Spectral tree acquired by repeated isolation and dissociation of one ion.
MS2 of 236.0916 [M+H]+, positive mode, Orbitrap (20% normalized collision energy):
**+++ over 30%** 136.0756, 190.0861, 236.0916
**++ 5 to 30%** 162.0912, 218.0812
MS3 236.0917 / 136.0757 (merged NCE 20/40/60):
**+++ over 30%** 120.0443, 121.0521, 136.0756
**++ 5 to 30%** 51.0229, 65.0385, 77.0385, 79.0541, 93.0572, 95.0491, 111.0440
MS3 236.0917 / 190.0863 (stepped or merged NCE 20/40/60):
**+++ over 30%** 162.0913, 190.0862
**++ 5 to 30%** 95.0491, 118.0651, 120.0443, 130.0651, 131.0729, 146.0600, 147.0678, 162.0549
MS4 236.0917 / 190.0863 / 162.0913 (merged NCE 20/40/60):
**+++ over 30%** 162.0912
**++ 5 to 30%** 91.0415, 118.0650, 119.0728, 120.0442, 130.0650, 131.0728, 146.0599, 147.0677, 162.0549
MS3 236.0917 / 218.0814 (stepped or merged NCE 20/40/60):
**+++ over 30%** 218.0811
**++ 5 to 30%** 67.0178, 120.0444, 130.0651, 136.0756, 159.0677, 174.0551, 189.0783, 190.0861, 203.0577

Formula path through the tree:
C12H14NO4+, minus C4H4O3 gives C8H10NO+
C12H14NO4+, minus CH2O2 gives C11H12NO2+, minus CO gives C10H12NO+
C12H14NO4+, minus H2O gives C12H12NO3+
Formula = C12H13NO4
Smiles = COc1ccccc1N1CC(C(=O)O)CC1=O
